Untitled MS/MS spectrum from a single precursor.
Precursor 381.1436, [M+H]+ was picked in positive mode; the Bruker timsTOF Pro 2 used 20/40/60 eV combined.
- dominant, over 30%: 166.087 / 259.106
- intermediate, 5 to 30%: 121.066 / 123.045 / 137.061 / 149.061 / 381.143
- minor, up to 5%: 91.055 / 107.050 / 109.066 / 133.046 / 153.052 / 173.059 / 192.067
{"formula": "C19H19F3N2O3", "smiles": "FC(F)(F)c1ccc(CCNC(=O)N2CCOc3cc(O)ccc3C2)cc1"}
